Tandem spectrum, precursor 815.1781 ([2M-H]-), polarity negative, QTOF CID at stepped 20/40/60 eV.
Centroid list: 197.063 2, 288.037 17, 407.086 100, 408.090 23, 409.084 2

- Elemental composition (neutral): C17H20N4O4S2
- DBE: 10
- Deduced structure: CCCC(NS(=O)(=O)c1cccc(S(C)(=O)=O)c1)c1nnc2ccccn12
- Assigned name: 3-methanesulfonyl-N-(1-{[1,2,4]triazolo[4,3-a]pyridin-3-yl}butyl)benzene-1-sulfonamide
